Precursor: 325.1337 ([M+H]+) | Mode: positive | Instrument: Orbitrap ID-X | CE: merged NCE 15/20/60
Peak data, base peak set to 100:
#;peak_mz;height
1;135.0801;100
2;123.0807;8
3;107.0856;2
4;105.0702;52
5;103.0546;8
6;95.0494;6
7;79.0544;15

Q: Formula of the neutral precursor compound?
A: C14H20N4O3S
Q: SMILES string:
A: COc1ccc(C)cc1Cn1nnc(C(C)(C)S(C)(=O)=O)n1
